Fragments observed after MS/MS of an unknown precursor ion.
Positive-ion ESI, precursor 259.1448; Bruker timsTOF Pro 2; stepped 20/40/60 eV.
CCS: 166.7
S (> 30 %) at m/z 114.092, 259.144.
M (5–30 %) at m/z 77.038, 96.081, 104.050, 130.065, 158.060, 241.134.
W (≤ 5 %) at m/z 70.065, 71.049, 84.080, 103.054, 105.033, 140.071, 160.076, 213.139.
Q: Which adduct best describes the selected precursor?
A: [M+H]+
Q: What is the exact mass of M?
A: 258.1368
Q: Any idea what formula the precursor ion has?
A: C15H19N2O2+
Q: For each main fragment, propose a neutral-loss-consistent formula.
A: 158.060 C10H8NO+, 114.092 C6H12NO+, 77.038 C6H5+
Q: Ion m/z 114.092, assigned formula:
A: C6H12NO+
Q: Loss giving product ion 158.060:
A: C5H11NO
Q: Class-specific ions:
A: 77.038 = phenyl
Q: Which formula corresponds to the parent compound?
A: C15H18N2O2
Q: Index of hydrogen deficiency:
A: 8
Q: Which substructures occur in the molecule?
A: alcohol, tertiary amine, benzene ring, piperidine
Q: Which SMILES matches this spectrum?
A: OC1CCN(Cc2cc(-c3ccccc3)no2)CC1
